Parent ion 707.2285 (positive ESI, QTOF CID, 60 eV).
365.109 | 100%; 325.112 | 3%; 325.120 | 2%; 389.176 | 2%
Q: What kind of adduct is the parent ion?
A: [2M+Na]+
Q: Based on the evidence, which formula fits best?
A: C16H17F3N2O3
